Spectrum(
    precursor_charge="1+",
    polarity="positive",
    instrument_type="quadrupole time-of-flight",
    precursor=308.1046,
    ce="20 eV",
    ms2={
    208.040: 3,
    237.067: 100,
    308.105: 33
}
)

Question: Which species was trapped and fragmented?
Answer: [M+H]+
Question: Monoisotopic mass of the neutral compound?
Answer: 307.0966
Question: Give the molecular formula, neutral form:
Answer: C12H16F3N3OS
Question: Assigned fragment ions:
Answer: 237.067 C9H12F3N2S+; 208.040 C8H9F3NS+
Question: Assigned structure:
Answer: CC(N)C(=O)N1CCCC(c2nc(C(F)(F)F)cs2)C1
Question: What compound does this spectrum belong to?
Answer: 2-amino-1-{3-[4-(trifluoromethyl)-1,3-thiazol-2-yl]piperidin-1-yl}propan-1-one
